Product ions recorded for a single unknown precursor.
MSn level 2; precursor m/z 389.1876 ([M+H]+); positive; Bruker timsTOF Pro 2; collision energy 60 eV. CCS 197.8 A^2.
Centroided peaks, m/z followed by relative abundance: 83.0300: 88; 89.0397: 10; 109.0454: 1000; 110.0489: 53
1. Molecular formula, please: C21H25FN2O4
2. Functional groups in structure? amide, benzene ring, aryl fluoride
3. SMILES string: O=C(c1coc(C2CCOCC2)n1)N(Cc1ccc(F)cc1)C1CCOCC1
